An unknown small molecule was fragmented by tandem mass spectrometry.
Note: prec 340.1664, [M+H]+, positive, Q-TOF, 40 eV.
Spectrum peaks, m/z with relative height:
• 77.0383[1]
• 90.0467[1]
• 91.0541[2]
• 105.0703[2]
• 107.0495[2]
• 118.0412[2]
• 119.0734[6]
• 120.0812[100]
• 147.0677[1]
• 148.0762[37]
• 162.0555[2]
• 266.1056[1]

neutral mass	339.1583
precursor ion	C19H22N3O3+
fragments	148.0762 C9H10NO+; 120.0812 C8H10N+; 119.0734 C8H9N+
formula	C19H21N3O3
rdbe	11
groups	amide; tertiary amine; benzene ring
smiles	CNC(=O)c1ccc(CN(C)CCn2c(=O)oc3ccccc32)cc1
